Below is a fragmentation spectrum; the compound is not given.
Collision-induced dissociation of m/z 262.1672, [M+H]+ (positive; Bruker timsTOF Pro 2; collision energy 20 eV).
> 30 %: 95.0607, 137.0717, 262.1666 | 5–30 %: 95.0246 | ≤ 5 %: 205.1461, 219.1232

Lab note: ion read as [M+H]+, so M = 262.1672 - 1.0073 = 261.1599 Da.
My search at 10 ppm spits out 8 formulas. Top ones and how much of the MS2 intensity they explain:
C10H20FN5O2 -0.7 ppm, 100%
C11H24N3O2P -2.6 ppm, 57%
C13H19N5O +3.7 ppm, 100%
C13H27NS2 +5.5 ppm, 1%
C10H23N5OS -9.2 ppm, 56%
Result: C13H19N5O (+3.7 ppm, RDBE 7). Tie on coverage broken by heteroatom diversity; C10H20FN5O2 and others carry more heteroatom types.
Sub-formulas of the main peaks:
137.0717 C7H9N2O+, loss of C6H11N3
95.0607 C5H7N2+, loss of C8H13N3O
95.0246 C4H3N2O+, loss of C9H17N3
Conclusion: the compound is CC(C)n1cc(C(=O)N(C)Cc2nccn2C)cn1, formula C13H19N5O.
